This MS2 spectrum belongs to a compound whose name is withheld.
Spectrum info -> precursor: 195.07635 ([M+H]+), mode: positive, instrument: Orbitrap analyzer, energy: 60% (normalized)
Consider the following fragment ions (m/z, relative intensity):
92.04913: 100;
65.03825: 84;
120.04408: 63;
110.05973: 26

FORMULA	C9H10N2O3
SMILES	Nc1ccc(C(=O)NCC(=O)O)cc1
NAME	4-Aminohippuric acid
REPORTED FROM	Daphnia magna
